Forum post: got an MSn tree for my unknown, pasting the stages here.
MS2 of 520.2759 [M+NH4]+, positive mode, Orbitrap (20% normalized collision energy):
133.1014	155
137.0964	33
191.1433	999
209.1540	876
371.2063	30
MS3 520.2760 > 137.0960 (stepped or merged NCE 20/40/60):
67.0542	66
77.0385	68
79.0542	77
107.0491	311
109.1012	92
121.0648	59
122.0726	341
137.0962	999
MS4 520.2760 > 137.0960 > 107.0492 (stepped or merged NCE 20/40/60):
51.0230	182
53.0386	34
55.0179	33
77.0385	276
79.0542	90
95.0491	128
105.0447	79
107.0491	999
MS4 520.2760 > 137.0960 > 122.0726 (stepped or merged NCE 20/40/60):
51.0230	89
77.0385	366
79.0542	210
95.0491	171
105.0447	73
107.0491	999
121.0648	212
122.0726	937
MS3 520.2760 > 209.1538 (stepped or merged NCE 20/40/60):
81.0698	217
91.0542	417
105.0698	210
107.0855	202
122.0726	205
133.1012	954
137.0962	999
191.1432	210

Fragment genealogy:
C24H42NO11+ -(C15H29NO10)-> C9H13O+ -(C2H6)-> C7H7O+
C24H42NO11+ -(C15H29NO10)-> C9H13O+ -(CH3)-> C8H10O+
C24H42NO11+ -(C11H21NO9)-> C13H21O2+
FORMULA: C24H38O11
NP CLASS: Terpenoids; Apocarotenoids; Megastigmanes
SMILES: CC1=CC(=O)CC(C)(C)C1C=CC(C)OC1OC(CO)C(O)C(O)C1OC1OCC(O)(CO)C1O
NAME: Salvionoside B
MAIN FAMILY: Fabaceae
